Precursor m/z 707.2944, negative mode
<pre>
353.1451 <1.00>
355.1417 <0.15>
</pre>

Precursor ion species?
[2M-H]-
From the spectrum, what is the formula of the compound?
C18H24ClFN2O2
Instrument:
Bruker timsTOF Pro 2
CE:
20 eV
Collision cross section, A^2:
262.1
